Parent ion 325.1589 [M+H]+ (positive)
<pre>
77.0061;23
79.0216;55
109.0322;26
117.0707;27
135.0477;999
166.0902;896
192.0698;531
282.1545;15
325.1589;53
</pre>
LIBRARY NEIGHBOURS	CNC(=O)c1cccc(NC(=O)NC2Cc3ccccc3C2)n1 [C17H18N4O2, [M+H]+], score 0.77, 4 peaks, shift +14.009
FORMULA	C16H24N2O3S
FRAGMENTS	192.0698 C7H14NO3S+, 166.0902 C6H16NO2S+, 135.0477 C5H11O2S+, 79.0216 C2H7OS+
NAME	3-[1-(ethanesulfonyl)propan-2-yl]-3-methyl-1-(2-phenylcyclopropyl)urea
SMILES	C(=O)(NC1CC1c1ccccc1)N(C)C(C)CS(=O)(=O)CC
INSTRUMENT	Bruker timsTOF Pro 2
COLLISION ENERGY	20 eV
CCS	177.8
